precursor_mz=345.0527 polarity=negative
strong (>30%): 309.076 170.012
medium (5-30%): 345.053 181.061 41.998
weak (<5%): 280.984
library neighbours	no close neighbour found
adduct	[M+Cl]-
neutral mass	310.0833
formula	C13H15ClN4O3
smiles	CC(C)N1C(=O)CC(NC(=O)Nc2cncc(Cl)c2)C1=O
instrument	Orbitrap ID-X
collision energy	15% (normalized)
